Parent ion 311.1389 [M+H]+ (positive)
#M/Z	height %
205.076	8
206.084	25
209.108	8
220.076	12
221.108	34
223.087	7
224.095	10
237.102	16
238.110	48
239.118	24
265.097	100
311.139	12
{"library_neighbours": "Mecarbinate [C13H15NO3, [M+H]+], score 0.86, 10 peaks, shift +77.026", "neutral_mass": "310.1317", "candidate_formulas": "C18H18N2O3 (-0.4 ppm), C9H20FN6O3P (-0.7 ppm), C8H16F2N8O3 (+0.9 ppm), C11H24ClN4O2P (-3.0 ppm); 20 CHNOPSFCl formulas within 5 ppm", "formula": "C18H18N2O3", "precursor_ion": "C18H19N2O3+", "smiles": "CCOC(=O)c1c(C)[nH]c(C=C2C(=O)Nc3ccccc32)c1C", "name": "VEGF Receptor 2 Kinase Inhibitor I", "instrument": "Orbitrap ID-X, MSn scans merged into one pseudo-MS2", "collision_energy": "merged NCE 20/30/40/60"}
